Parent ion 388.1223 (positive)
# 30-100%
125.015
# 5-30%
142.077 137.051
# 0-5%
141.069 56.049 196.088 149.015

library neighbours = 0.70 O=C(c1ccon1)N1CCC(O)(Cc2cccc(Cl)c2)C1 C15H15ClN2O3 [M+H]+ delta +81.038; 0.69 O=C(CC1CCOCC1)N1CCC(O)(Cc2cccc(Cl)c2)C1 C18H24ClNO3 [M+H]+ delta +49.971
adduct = [M+H]+
formula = C20H19ClFN3O2
fragments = 141.069 C11H9+; 137.051 C7H6FN2+; 56.049 C3H6N+
groups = secondary amine, benzene ring, aryl fluoride, aryl chloride
smiles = Fc1ccc(-c2noc(CNC3(Cc4ccc(Cl)cc4)CCOC3)n2)cc1
instrument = Orbitrap ID-X
collision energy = NCE 60
